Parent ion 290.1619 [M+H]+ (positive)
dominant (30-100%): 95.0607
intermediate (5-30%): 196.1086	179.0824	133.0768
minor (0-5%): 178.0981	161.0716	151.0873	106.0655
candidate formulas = C14H19N5O2 (+2.6 ppm), C14H27NOS2 (+4.2 ppm), C9H20ClN9 (+5.5 ppm), C9H19F4N5O (+7.1 ppm), C13H23NO6 (+7.2 ppm); 13 CHNOPSFCl formulas within 10 ppm
formula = C14H19N5O2
smiles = CC(NC(=O)c1c[nH]nc1C1CCOCC1)c1cn[nH]c1
instrument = Bruker timsTOF Pro 2
collision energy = stepped 20/40/60 eV
ccs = 169.8
